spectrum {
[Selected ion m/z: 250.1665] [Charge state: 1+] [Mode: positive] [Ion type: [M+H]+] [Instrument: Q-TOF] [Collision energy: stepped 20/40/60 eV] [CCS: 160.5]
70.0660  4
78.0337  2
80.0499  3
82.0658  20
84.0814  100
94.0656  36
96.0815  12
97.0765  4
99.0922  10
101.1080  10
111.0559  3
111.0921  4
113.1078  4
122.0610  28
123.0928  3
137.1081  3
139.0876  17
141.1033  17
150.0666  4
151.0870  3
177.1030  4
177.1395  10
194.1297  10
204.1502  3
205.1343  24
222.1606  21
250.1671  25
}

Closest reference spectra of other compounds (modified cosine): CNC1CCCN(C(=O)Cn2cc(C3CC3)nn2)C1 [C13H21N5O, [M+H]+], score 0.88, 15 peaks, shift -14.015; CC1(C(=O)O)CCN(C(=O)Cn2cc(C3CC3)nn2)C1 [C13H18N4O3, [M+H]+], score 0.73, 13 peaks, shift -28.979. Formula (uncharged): C12H19N5O. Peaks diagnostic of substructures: 84.0814 = tetrahydropyridinium (piperidine type). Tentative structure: NC1CCCN(C(=O)Cn2cc(C3CC3)nn2)C1.
